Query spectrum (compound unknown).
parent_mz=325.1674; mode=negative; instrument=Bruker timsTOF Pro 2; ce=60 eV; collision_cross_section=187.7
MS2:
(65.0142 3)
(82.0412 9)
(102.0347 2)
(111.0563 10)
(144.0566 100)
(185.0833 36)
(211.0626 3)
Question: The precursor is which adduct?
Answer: [M-H]-
Question: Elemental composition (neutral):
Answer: C18H22N4O2
Question: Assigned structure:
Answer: CCCC(=O)Nc1cc(NC(=O)CCC)nc(-c2ccccc2)n1
